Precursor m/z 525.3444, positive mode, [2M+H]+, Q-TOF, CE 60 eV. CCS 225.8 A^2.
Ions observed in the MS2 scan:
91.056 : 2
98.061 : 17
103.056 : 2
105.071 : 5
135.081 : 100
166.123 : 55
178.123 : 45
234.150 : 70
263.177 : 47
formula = C15H22N2O2
fragments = 234.150 C14H20NO2+; 166.123 C10H16NO+; 135.081 C9H11O+
diagnostic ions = 91.056 = benzyl/tropylium
rdbe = 6
smiles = COc1ccccc1CCN(C)C(=O)C1CCNC1
